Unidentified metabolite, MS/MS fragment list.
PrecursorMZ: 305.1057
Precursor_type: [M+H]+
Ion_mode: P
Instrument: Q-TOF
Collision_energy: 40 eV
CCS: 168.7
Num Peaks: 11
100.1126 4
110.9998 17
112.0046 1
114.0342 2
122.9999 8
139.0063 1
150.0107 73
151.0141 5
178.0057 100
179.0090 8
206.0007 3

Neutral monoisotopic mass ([M+H]+): 305.1057 - 1.0073 = 304.0984 Da
Accurate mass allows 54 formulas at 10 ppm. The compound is C16H17ClN2O2 (+1.9 ppm, 9 rings plus double bonds).
The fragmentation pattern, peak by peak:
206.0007 C10H5ClNO2+, loss of C6H13N
178.0057 C9H5ClNO+, loss of C7H13NO
150.0107 C8H5ClN+, loss of C8H13NO2
110.9998 C6H4Cl+, loss of C10H14N2O2
100.1126 C6H14N+, loss of C10H4ClNO2
Which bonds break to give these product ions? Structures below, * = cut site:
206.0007 *C(=O)c1conc1-c1ccc(Cl)cc1
178.0057 *c1conc1-c1ccc(Cl)cc1
110.9998 *c1ccc(Cl)cc1
100.1126 *N(CC)CC(=C)C
Hit: 3-(4-chlorophenyl)-N-ethyl-N-(2-methylprop-2-en-1-yl)-1,2-oxazole-4-carboxamide, C16H17ClN2O2, n1occ(C(=O)N(CC)CC(=C)C)c1-c1ccc(Cl)cc1
